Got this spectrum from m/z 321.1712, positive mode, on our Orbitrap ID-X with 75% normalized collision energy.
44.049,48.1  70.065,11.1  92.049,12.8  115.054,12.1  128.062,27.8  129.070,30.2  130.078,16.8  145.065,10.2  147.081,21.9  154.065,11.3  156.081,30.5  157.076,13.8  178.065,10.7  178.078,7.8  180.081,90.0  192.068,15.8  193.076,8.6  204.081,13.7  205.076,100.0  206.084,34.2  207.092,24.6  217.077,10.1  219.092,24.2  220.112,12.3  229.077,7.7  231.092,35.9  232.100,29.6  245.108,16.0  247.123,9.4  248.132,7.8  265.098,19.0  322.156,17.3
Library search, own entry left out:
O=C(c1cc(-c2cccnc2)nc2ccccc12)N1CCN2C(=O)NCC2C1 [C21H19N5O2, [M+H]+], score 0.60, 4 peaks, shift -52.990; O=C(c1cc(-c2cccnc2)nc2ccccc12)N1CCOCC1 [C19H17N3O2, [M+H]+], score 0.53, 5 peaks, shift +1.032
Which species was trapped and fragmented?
[M+H]+
Formulas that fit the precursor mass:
C11H22ClFN8 (-0.2 ppm), C19H20N4O (+0.7 ppm), C9H18F2N10O (+1.9 ppm), C8H23ClF2N8O (-3.8 ppm), C17H25N2O2P (-4.5 ppm); 14 CHNOPSFCl formulas within 5 ppm
Identify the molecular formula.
C19H20N4O
Exercise: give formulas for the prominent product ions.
232.100 C16H12N2+, 231.092 C16H11N2+, 207.092 C14H11N2+, 206.084 C14H10N2+, 205.076 C14H9N2+, 129.070 C10H9+, 128.062 C10H8+, 44.049 C2H6N+
Identify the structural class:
Organoheterocyclic compounds > Piperidines > Phenylpiperidines
Putative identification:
Niraparib
Please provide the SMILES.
NC(=O)c1cccc2cn(-c3ccc(C4CCCNC4)cc3)nc12
